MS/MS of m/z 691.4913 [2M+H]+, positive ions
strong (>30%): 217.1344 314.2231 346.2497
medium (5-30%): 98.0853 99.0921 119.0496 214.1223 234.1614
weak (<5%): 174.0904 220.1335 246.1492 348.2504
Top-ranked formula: C20H31N3O2
Putative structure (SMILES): COC1CCCCC1NC(=O)c1cccc(CN2CCN(C)CC2)c1
MS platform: Bruker timsTOF Pro 2
Which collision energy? 60 eV
Collision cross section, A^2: 265.8
